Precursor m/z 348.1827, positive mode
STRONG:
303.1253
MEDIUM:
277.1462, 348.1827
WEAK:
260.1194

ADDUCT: [M+H]+
CANDIDATE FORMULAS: C17H22FN5O2 (-0.9 ppm), C16H26FNO6 (+2.9 ppm), C14H28F3NO3S (+3.5 ppm), C10H27F2N7S2 (+4.8 ppm); 20 CHNOPSFCl formulas within 5 ppm
FORMULA: C17H22FN5O2
FRAGMENTS: 303.1253 C15H16FN4O2+, 277.1462 C14H18FN4O+, 260.1194 C14H15FN3O+
NEUTRAL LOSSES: C2H7N (dimethylamine or ethylamine) to 303.1253
SMILES: C1CN(C(=O)NCC)CCC1Cc1n[nH]c(=O)n1-c1ccccc1F
INSTRUMENT: Orbitrap ID-X
COLLISION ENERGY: 20% (normalized)
